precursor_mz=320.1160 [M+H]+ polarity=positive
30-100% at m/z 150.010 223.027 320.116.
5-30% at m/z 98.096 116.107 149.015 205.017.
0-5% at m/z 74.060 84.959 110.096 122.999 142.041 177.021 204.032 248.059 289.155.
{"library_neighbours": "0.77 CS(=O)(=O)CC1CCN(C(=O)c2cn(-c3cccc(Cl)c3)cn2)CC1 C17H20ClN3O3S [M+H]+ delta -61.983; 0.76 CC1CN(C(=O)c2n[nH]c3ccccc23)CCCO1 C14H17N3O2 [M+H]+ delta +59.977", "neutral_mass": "319.1088", "candidate_formulas": "C16H18ClN3O2 (-0.1 ppm), C8H20Cl2FN7O (-1.0 ppm), C11H15F2N5O4 (-1.5 ppm); 24 CHNOPSFCl formulas within 5 ppm", "formula": "C16H18ClN3O2", "smiles": "CC1COCCN(C(=O)c2cc(-c3ccccc3Cl)n[nH]2)C1", "instrument": "Orbitrap ID-X", "collision_energy": "stepped or merged NCE 15/20/30/60"}
